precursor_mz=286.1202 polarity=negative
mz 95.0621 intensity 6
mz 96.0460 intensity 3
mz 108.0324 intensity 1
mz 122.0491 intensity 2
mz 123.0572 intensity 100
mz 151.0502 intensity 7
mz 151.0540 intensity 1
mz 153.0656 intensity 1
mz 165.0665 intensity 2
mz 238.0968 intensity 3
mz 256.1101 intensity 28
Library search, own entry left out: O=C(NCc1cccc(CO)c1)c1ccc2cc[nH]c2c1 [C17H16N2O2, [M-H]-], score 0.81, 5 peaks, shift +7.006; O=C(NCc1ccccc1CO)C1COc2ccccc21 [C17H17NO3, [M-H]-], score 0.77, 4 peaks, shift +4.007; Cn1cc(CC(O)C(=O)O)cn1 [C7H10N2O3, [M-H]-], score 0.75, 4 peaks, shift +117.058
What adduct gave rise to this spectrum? [M-H]-
Q: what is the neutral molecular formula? C15H17N3O3
Which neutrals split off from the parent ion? CH2O (formaldehyde) to 256.1101
What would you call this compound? N-(2-hydroxy-1-phenylethyl)-5,6-dimethyl-3-oxo-3,4-dihydropyrazine-2-carboxamide
Write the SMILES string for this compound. Cc1nc(C(=O)NC(CO)c2ccccc2)c(=O)[nH]c1C
Which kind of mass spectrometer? Bruker timsTOF Pro 2
Which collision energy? 40 eV
CCS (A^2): 173.2
